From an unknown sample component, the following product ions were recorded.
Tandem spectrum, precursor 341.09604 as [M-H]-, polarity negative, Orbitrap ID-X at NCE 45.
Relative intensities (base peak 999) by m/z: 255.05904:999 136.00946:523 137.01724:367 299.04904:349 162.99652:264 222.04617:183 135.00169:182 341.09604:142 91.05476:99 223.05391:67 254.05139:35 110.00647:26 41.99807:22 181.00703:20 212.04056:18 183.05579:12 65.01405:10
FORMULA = C18H18N2O3S
SMILES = Cc1c(C(=O)OC(C)C)sc(NC(=O)Cc2ccccc2)c1C#N
NAME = isopropyl 4-cyano-3-methyl-5-[(phenylacetyl)amino]-2-thiophenecarboxylate
